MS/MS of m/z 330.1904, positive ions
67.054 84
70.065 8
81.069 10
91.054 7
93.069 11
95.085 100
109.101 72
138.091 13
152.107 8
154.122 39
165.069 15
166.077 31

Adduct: [M+H]+
Formula: C16H27NO6
Fragments: 109.101 C8H13+, 95.085 C7H11+, 67.054 C5H7+
Rdbe: 4
Instrument: Orbitrap ID-X
Collision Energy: 60% (normalized)
